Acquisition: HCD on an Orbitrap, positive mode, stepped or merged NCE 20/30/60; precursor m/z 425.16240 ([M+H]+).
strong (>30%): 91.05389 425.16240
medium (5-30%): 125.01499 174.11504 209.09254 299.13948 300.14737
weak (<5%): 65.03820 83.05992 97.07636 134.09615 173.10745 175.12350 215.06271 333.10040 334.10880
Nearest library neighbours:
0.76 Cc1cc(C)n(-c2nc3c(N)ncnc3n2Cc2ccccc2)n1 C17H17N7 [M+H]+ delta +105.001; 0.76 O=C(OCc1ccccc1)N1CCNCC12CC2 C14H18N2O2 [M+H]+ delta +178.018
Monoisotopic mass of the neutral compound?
424.1554
Possible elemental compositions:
C24H25ClN2O3 (-0.6 ppm), C13H24N6O10 (-0.6 ppm), C13H31F2N4O3PS2 (+1.9 ppm), C18H20N10OS (+2.1 ppm); 96 CHNOPSFCl formulas within 5 ppm
Neutral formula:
C24H25ClN2O3
Parent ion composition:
C24H26ClN2O3+
Functional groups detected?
tertiary amine, benzene ring, piperazine, aryl chloride
Resolved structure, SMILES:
O=c1cc(CN2CCN(Cc3ccccc3)CC2)occ1OCc1cccc(Cl)c1
